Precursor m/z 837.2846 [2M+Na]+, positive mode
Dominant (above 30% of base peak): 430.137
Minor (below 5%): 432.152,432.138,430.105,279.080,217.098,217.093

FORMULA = C22H21N3O5
FRAGMENTS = 430.137 C22H21N3NaO5+
NAME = N-[2-({1-[(4-methoxyphenyl)carbamoyl]ethyl}carbamoyl)phenyl]furan-2-carboxamide
SMILES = COc1ccc(NC(=O)C(C)NC(=O)c2ccccc2NC(=O)c2ccco2)cc1
INSTRUMENT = Bruker timsTOF Pro 2
COLLISION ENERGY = 60 eV
CCS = 271.5
